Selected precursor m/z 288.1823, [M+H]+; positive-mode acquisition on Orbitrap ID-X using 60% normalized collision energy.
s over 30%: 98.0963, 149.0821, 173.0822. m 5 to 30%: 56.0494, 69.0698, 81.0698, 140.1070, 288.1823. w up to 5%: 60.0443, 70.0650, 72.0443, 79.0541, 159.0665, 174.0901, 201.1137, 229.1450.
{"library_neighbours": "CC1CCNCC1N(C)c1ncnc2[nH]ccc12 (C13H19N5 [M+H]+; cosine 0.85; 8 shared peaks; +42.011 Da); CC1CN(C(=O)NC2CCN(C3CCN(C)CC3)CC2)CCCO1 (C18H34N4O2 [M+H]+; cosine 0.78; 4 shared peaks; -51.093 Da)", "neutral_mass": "287.1746", "formula": "C15H21N5O", "fragments": "173.0822 C9H9N4+; 149.0821 C7H9N4+; 98.0963 C6H12N+", "smiles": "CC(=O)N1CCC(C)C(N(C)c2ncnc3[nH]ccc23)C1"}
